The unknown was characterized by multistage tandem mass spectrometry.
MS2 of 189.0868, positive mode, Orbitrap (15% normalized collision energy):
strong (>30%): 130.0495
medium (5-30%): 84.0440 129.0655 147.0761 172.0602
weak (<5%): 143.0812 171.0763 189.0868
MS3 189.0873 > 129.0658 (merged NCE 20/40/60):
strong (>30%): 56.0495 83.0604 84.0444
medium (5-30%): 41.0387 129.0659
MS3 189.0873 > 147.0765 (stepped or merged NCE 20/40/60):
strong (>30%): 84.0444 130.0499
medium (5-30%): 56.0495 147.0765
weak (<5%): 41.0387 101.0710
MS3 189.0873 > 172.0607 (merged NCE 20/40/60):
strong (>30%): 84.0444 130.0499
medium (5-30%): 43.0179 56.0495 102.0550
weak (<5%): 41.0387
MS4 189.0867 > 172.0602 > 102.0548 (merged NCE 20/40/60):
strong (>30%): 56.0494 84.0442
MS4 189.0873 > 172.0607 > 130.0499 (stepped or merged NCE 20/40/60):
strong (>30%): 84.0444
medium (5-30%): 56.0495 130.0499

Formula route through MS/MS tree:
C7H13N2O4+ -(C2H4O2)-> C5H9N2O2+
C7H13N2O4+ -(C2H2O)-> C5H11N2O3+
C7H13N2O4+ -(H3N)-> C7H10NO4+ -(C3H2O2)-> C4H8NO2+
C7H13N2O4+ -(H3N)-> C7H10NO4+ -(C2H2O)-> C5H8NO3+
ADDUCT: [M+H]+
FORMULA: C7H12N2O4
SMILES: CC(=O)NC(CCC(N)=O)C(=O)O
NAME: N-Acetyl-L-glutamine
